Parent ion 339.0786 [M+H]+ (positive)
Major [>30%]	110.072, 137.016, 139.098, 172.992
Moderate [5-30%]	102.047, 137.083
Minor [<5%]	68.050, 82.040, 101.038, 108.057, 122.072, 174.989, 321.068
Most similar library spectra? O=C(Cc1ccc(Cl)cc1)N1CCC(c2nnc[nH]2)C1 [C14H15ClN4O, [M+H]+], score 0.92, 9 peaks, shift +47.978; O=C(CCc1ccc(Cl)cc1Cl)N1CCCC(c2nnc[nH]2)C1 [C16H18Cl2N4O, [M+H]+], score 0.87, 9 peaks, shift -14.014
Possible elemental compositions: C12H15N6O2PS (-0.5 ppm), C12H16ClF5O3 (+1.5 ppm), C15H16Cl2N4O (+3.6 ppm), C13H11F5N2O3 (+6.9 ppm); 112 CHNOPSFCl formulas within 10 ppm
Molecular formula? C15H16Cl2N4O
Write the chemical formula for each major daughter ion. 172.992 C8H7Cl2+, 139.098 C6H11N4+, 137.016 C8H6Cl+, 110.072 C5H8N3+, 102.047 C8H6+
Which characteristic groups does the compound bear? amide; benzene ring; pyrrolidine; aryl chloride
Annotation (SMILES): CC(C(=O)N1CCC(c2nnc[nH]2)C1)c1ccc(Cl)c(Cl)c1
Can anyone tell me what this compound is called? 2-(3,4-dichlorophenyl)-1-[3-(4H-1,2,4-triazol-3-yl)pyrrolidin-1-yl]propan-1-one
Instrument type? Bruker timsTOF Pro 2
Which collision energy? 40 eV
CCS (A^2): 250.4
